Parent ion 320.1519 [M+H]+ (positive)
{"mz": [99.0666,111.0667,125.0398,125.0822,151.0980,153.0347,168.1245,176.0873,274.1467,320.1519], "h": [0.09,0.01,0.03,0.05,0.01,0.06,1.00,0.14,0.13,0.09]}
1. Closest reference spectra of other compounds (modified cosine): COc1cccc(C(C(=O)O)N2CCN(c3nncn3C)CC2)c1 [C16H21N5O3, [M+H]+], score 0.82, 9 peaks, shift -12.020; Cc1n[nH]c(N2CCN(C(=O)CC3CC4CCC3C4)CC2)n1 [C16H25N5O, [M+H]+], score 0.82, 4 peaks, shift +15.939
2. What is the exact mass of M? 319.1445
3. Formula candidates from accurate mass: C15H18FN5O2 (+0.5 ppm), C16H22N3O2P (-1.1 ppm), C12H22ClF4N3 (+2.5 ppm), C9H24Cl2FN7 (-2.5 ppm), C10H19ClFN9 (+3.2 ppm); 16 CHNOPSFCl formulas within 5 ppm
4. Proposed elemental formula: C15H18FN5O2
5. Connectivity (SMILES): Cn1cnnc1N1CCN(C(C(=O)O)c2ccc(F)cc2)CC1
6. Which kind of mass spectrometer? Orbitrap ID-X
7. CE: NCE 30
